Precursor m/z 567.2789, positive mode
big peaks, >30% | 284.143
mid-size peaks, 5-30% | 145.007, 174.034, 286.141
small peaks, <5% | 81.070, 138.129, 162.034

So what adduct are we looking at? [2M+H]+. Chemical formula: C13H21N3O2S. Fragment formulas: 284.143 C13H22N3O2S+; 145.007 C4H5N2O2S+; 138.129 C9H16N+. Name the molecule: 2-[(1-methyl-1H-imidazol-4-yl)sulfonyl]-2-azaspiro[4.5]decane. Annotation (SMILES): Cn1cnc(S(=O)(=O)N2CCC3(CCCCC3)C2)c1. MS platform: Bruker timsTOF Pro 2. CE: 20/40/60 eV combined. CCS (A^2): 235.4.
